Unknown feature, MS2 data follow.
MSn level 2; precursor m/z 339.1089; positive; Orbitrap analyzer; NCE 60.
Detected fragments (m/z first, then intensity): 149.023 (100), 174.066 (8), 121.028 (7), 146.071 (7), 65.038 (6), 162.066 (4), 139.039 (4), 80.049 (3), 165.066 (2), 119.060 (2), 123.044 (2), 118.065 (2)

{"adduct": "[M+H]+", "formula": "C17H14N4O4", "smiles": "O=C(c1ccc2c(c1)OCO2)N1CCc2nc3cc[nH]n3c(=O)c2C1"}
